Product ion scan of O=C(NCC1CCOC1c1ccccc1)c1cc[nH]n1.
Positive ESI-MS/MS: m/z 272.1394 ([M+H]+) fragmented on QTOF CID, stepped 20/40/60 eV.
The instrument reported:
95.0246/1.000[C4H3N2O+] 115.0545/0.024[C9H7+] 124.0510/0.302[C5H6N3O+]
128.0625/0.112[C10H8+] 143.0862/0.067[C11H11+] 161.0959/0.023[C11H13O+]
Ion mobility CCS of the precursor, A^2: 161.2
